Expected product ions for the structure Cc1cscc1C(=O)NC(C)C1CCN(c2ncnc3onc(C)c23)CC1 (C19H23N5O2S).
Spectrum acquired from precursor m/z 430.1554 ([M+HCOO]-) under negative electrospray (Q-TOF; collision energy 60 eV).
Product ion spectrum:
S (30-100%) at m/z 97.0122 [C5H5S-]; 106.0415 [C5H4N3-]; 149.0469 [C6H5N4O-]; 161.0469 [C7H5N4O-].
M (5-30%) at m/z 122.0361 [C5H4N3O-]; 147.0311 [C6H3N4O-]; 148.0389.
W (0-5%) at m/z 135.0426.
